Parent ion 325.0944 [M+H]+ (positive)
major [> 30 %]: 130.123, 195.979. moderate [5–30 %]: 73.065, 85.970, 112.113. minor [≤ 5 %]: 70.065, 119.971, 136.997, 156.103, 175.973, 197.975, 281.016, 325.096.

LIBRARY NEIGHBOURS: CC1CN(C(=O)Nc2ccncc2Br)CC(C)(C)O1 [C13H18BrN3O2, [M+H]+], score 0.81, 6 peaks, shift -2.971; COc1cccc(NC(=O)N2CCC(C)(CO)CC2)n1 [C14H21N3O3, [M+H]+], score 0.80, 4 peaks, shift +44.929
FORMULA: C11H15F3N4O2S
FRAGMENTS: 195.979 C4HF3N3OS+, 130.123 C7H16NO+, 112.113 C7H14N+, 73.065 C4H9O+
SMILES: O=C(Nc1nnc(C(F)(F)F)s1)N(CCCCO)C1CC1
NAME: 3-cyclopropyl-3-(4-hydroxybutyl)-1-[5-(trifluoromethyl)-1,3,4-thiadiazol-2-yl]urea
INSTRUMENT: Bruker timsTOF Pro 2
COLLISION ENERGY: stepped 20/40/60 eV
CCS: 165.7
